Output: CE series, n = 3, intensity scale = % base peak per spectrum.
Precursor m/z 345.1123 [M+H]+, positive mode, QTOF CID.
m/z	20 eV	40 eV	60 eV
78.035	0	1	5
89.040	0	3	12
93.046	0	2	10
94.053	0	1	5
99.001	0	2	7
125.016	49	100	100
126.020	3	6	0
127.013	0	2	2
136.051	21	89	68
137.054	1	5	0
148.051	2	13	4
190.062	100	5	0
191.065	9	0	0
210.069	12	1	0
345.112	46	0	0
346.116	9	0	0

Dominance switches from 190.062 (C9H8N3O2+) to 125.016 (C7H6Cl+) across the collision energy range.
Q: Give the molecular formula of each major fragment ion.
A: 210.069 C11H13ClNO+, 190.062 C9H8N3O2+, 136.051 C6H6N3O+, 125.016 C7H6Cl+, 89.040 C7H5+
Q: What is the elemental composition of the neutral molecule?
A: C17H17ClN4O2
Q: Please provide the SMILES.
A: CN(Cc1ccc(Cl)cc1)C(=O)CCn1nc2ccccn2c1=O
